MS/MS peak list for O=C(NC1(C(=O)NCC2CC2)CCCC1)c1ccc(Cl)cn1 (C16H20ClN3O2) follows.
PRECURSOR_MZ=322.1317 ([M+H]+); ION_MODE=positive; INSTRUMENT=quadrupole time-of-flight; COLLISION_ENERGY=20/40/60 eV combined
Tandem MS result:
223.064|100.0 111.995|75.4 139.990|34.4
81.033|16.7 205.054|16.4 251.058|12.4
230.118|8.7 259.144|5.3
